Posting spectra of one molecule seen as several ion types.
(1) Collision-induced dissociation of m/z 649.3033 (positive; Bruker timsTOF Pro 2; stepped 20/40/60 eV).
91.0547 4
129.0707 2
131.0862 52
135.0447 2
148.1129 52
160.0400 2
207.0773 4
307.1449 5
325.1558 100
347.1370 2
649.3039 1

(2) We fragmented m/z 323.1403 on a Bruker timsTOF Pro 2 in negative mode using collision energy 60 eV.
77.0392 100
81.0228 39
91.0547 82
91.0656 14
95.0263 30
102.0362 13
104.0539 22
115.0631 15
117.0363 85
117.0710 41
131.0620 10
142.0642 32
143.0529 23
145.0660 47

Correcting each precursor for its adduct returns 324.1480 from 649.3033 as [2M+H]+; 324.1476 from 323.1403 as [M-H]-.
1. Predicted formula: C19H20N2O3
2. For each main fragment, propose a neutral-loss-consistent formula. from the [2M+H]+ precursor, 325.1558 C19H21N2O3+, 307.1449 C19H19N2O2+, 207.0773 C10H11N2O3+, 148.1129 C10H14N+, 131.0862 C10H11+
3. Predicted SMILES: O=C(NCc1cccc(C(=O)O)c1)NCC1CC1c1ccccc1
